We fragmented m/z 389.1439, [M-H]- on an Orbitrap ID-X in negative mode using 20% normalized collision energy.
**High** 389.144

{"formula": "C22H22N4OS"}
